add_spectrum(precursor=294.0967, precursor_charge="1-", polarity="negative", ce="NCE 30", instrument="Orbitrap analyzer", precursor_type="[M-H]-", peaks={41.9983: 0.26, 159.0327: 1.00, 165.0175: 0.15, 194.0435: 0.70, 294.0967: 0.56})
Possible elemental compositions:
C9H17F4NO5 (-1.0 ppm), C8H18N5O5P (-2.0 ppm), C12H16F3NO4 (+2.8 ppm), C10H13N7O4 (+3.6 ppm); 13 CHNOPSFCl formulas within 5 ppm
Neutral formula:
C12H16F3NO4
Major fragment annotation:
194.0435 C7H7F3NO2-; 165.0175 C6H4F3O2-; 41.9983 CNO-
Annotation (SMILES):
C1C(C(=O)C(F)(F)F)C(=O)CCN1C(=O)OC(C)(C)C
